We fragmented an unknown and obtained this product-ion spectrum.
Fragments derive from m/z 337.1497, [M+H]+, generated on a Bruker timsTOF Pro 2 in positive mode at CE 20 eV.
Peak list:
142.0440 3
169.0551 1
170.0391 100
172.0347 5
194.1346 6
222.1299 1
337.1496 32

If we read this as [M+H]+, the neutral should be 337.1497 - 1.0073 = 336.1424 Da.
Elemental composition C16H21FN4OS (+1.2 ppm, RDBE 8), picked from 52 formulas within 10 ppm.
Taking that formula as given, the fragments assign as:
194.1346 C12H17FN+, loss of C4H5N3OS
170.0391 C6H8N3OS+, loss of C10H14FN
Matched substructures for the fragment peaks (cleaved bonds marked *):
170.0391 *C(=O)C(C)Sc1nncn1C
Candidate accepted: CC(Sc1nncn1C)C(=O)NCC(C)(C)c1ccccc1F, C16H21FN4OS.
